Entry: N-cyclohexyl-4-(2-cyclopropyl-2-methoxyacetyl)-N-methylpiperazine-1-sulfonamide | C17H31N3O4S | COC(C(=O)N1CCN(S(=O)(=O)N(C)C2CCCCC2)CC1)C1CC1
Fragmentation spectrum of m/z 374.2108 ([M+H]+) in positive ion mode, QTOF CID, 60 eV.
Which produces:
81.0712 = 60, 83.0614 = 75, 83.0862 = 100, 85.0768 = 45, 96.0814 = 63, 112.0767 = 89, 113.0724 = 97, 167.1188 = 57
Ion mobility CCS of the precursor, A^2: 187.7
